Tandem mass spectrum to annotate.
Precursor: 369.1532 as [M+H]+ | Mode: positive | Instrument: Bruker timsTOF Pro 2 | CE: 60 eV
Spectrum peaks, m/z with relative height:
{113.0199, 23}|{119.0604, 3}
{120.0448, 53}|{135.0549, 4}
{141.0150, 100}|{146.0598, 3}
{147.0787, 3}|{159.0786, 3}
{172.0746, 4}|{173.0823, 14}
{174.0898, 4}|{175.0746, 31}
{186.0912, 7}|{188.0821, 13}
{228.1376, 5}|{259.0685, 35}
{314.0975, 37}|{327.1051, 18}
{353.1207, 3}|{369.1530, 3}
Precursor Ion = C20H19F2N4O+
Fragments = 314.0975 C16H12F2N4O+, 141.0150 C7H3F2O+, 120.0448 C7H6NO+
Formula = C20H18F2N4O
Rdbe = 13
Smiles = O=C(Nc1ccc(-c2nnc3n2CCCCC3)cc1)c1cc(F)cc(F)c1
